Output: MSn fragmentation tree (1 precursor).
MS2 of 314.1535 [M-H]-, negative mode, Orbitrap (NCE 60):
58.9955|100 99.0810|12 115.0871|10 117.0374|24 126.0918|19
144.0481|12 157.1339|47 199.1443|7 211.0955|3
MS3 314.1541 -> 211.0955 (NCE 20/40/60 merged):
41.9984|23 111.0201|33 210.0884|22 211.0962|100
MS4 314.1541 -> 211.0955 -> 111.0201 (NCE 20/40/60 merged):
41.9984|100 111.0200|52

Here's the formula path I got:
C14H24N3O3S- -(C5H11S)-> C9H13N3O3-
Formula: C14H25N3O3S
Smiles: CC(C)(C)C(=O)N1CSCC1C(=O)NCCCNC(C)=O
